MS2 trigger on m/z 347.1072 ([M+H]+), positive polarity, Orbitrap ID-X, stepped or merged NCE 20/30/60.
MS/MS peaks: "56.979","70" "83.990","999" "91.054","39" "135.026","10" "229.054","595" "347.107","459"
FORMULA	C18H14N6S
SMILES	c1ccc(Cc2nn3c(Cn4cnc5ccccc54)nnc3s2)cc1
NAME	1-[(6-benzyl[1,2,4]triazolo[3,4-b][1,3,4]thiadiazol-3-yl)methyl]-1H-benzimidazole
